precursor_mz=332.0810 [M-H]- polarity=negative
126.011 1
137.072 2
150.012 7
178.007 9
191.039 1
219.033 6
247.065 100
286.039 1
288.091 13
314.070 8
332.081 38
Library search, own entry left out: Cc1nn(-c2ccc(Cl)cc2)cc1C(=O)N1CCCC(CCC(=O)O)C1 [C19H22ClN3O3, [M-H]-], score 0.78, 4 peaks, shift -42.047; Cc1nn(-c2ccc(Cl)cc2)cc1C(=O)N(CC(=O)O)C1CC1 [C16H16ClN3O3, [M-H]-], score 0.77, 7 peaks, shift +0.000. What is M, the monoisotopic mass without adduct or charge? 333.0880. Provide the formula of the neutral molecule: C16H16ClN3O3. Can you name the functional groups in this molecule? carboxylic acid, amide, benzene ring, pyrrolidine, pyrazole, aryl chloride. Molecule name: (2R)-1-[1-(4-chlorophenyl)-3-methyl-1H-pyrazole-4-carbonyl]pyrrolidine-2-carboxylic acid. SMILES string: Cc1nn(-c2ccc(Cl)cc2)cc1C(=O)N1CCCC1C(=O)O. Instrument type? Bruker timsTOF Pro 2. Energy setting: 20/40/60 eV combined. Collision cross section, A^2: 180.4.
